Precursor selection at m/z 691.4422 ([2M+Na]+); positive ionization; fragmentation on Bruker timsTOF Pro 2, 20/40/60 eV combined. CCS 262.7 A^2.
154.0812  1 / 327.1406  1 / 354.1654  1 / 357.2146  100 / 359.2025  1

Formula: C19H30N2O3
Precursor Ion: C38H60N4NaO6+
Fragments: 357.2146 C19H30N2NaO3+
Rdbe: 6
